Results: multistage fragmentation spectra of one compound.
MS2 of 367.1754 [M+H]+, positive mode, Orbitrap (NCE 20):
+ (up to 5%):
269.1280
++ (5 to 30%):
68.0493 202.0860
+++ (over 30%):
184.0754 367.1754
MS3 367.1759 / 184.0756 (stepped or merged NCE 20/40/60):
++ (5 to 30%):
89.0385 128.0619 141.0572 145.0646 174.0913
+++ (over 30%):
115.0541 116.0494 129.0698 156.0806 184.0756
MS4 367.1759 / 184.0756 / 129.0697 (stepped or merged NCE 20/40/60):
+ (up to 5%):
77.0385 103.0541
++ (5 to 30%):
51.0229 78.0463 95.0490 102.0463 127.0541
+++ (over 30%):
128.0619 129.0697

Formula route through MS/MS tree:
C20H23N4O3+, minus C8H13N3O2 gives C12H10NO+, minus C2HNO gives C10H9+
Molecular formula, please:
C20H22N4O3
Annotated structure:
c12ccc(C)cc1nc(C)c(C(=O)N1CC(O)CC1c1nnc(CC)o1)c2
Name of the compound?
(3R,5R)-1-(2,7-dimethylquinoline-3-carbonyl)-5-(5-ethyl-1,3,4-oxadiazol-2-yl)pyrrolidin-3-ol
